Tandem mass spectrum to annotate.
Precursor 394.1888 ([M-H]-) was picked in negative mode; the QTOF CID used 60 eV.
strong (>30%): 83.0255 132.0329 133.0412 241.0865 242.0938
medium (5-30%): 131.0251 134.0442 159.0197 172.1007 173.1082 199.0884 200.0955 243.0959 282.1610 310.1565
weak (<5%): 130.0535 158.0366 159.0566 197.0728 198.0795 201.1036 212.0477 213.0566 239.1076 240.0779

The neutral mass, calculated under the [M-H]- assumption, is 394.1888 + 1.0073 = 395.1961 Da.
Even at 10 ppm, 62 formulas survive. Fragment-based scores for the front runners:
C21H25N5O3 +0.9 ppm, 98%
C18H26FN5O4 -2.0 ppm, 97%
C16H26ClN9O +3.0 ppm, 99%
C15H26N9O2P +3.5 ppm, 100%
Equal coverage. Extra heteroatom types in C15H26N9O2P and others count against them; C21H25N5O3 stands (+0.9 ppm, RDBE 12).
Assign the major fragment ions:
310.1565 C18H20N3O2-, loss of C3H4N2O
282.1610 C17H20N3O-, loss of C4H4N2O2
242.0938 C13H12N3O2-, loss of C8H12N2O
199.0884 C12H11N2O-, loss of C9H13N3O2
173.1082 C11H13N2-, loss of C10H11N3O3
172.1007 C11H12N2-, loss of C10H12N3O3
133.0412 C7H5N2O-, loss of C14H19N3O2
131.0251 C7H3N2O-, loss of C14H21N3O2
83.0255 C3H3N2O-, loss of C18H21N3O2
Annotated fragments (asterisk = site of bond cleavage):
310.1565 *C1(NC(=O)c2ccc3c(c2)[nH]c(=O)n3C2CCCC2)CCCC1
242.0938 *NC(=O)c1ccc2c(c1)[nH]c(=O)n2C1CCCC1
199.0884 *c1ccc2c(c1)[nH]c(=O)n2C1CCCC1
133.0412 *c1ccc2c(c1)[nH]c(=O)n2*
The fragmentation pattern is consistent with Cc1nc(C2(NC(=O)c3ccc4c(c3)[nH]c(=O)n4C3CCCC3)CCCC2)no1, formula C21H25N5O3.
